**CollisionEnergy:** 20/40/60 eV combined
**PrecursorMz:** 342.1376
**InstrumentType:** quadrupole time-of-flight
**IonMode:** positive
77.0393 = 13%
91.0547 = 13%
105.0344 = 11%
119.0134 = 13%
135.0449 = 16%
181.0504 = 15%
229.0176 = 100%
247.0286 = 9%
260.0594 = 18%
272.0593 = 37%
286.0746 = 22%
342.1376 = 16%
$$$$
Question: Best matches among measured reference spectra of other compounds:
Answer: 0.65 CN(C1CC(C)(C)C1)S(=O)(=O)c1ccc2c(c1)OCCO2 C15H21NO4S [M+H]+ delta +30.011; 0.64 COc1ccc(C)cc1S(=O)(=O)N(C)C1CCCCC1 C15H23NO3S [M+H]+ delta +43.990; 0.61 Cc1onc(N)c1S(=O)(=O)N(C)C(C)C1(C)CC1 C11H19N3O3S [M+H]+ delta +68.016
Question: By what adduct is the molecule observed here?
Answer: [M+H]+
Question: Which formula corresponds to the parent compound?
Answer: C16H23NO5S
Question: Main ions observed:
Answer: 286.0746 C12H16NO5S+; 272.0593 C11H14NO5S+; 229.0176 C9H9O5S+
Question: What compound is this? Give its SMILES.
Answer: COC(=O)c1ccc(S(=O)(=O)N(C)C(C)C2(C)CC2)c(OC)c1
